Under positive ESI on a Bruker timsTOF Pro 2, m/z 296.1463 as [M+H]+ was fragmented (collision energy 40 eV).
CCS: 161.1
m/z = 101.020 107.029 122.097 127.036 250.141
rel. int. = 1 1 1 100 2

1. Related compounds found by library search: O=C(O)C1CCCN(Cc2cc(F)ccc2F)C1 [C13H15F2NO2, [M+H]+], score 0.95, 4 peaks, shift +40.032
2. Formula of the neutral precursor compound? C16H19F2NO2
3. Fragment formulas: 127.036 C7H5F2+
4. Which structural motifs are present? carboxylic acid, tertiary amine, benzene ring, pyrrolidine, aryl fluoride
5. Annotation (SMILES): O=C(O)C1CC2CCCCC2N1Cc1ccc(F)cc1F
